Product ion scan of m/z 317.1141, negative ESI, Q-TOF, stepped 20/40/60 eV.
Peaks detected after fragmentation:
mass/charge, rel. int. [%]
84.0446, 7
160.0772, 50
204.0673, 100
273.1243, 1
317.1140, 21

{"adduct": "[M-H]-", "fragments": "204.0673 C11H10NO3-; 160.0772 C10H10NO-; 84.0446 C4H6NO-", "formula": "C16H18N2O5", "groups": "carboxylic acid; amide; lactam; benzene ring; morpholine", "smiles": "O=C(O)C1COCCN1C(=O)c1cccc(N2CCCC2=O)c1"}
